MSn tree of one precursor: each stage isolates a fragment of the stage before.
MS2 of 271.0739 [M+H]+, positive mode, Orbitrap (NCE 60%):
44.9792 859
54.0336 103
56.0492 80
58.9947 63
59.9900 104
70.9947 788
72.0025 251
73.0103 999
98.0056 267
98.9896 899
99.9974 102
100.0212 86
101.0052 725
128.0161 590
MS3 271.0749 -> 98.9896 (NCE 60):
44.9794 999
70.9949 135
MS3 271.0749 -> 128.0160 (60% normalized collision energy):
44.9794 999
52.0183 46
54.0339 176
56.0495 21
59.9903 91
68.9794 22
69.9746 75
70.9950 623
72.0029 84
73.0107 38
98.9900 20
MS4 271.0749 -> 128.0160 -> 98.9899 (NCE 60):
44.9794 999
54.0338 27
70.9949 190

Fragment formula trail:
C11H15N2O4S+ -(C7H12N2O3)-> C4H3OS+
C11H15N2O4S+ -(C6H9NO3)-> C5H6NOS+ -(CH3N)-> C4H3OS+
Formula: C11H14N2O4S
Smiles: COc1nscc1CN(C)C(=O)C1(C(=O)O)CC1
